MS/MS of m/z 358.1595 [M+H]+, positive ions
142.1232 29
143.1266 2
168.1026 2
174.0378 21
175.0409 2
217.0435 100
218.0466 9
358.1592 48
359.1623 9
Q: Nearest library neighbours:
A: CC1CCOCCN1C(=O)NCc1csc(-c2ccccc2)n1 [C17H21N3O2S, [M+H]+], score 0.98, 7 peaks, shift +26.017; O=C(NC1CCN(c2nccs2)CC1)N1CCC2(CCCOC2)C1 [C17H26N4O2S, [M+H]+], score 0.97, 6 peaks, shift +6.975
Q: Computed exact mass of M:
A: 357.1511
Q: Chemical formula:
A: C19H23N3O2S
Q: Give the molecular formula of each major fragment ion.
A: 217.0435 C11H9N2OS+; 174.0378 C10H8NS+; 142.1232 C8H16NO+
Q: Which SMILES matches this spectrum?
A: C(NC(=O)N1CCOC(C)(C2CC2)C1)c1csc(-c2ccccc2)n1
Q: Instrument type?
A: Bruker timsTOF Pro 2
Q: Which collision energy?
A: 20 eV
Q: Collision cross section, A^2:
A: 187.4
